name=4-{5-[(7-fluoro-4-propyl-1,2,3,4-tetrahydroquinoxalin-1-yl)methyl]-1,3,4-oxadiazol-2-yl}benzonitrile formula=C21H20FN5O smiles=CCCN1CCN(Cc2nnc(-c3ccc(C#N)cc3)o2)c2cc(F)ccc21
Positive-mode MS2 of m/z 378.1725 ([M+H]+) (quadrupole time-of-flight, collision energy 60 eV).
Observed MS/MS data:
mz 137.052 intens 30.8, mz 138.072 intens 28.3 = C8H9FN+, mz 149.053 intens 14.4 = C8H6FN2+, mz 151.067 intens 22.7 = C8H8FN2+, mz 163.067 intens 25.2 = C9H8FN2+, mz 164.077 intens 27.2 = C9H9FN2+, mz 165.083 intens 100.0 = C9H10FN2+, mz 177.083 intens 19.2 = C10H10FN2+, mz 179.098 intens 15.9 = C10H12FN2+, mz 191.098 intens 13.1 = C11H12FN2+, mz 192.106 intens 25.6 = C11H13FN2+
CCS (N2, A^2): 196.1
